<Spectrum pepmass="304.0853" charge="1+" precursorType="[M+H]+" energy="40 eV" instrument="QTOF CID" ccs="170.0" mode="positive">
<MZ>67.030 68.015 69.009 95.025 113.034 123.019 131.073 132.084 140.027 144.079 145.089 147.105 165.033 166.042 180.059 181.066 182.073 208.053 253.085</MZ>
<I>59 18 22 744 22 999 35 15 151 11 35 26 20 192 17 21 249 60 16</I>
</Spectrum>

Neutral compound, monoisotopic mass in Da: 303.0775
What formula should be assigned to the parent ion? C15H15ClN3O2+
Propose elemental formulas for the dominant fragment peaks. 182.073 C10H13ClN+, 123.019 C5H3N2O2+, 95.025 C4H3N2O+
Fragment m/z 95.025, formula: C4H3N2O+
What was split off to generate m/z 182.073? C5H2N2O2
Give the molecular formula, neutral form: C15H14ClN3O2
Equivalents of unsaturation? 10
Can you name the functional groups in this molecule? amide; benzene ring; aryl chloride
Can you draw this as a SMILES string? c1(=O)ccc(C(=O)N2CC(C)(C)c3c(Cl)cccc32)n[nH]1
